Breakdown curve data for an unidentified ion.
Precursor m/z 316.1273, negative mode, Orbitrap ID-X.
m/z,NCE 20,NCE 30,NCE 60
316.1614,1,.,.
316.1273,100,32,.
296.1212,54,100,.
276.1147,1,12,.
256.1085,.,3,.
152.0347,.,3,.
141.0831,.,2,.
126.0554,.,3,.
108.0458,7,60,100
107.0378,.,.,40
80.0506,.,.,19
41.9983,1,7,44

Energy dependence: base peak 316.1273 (C14H17F3N3O2-) at low CE -> 108.0458 (C6H6NO-) at high CE.
adduct: [M-H]-
formula: C14H18F3N3O2
smiles: Cn1cc(C(=O)NC2CCN(CC(F)(F)F)CC2)ccc1=O
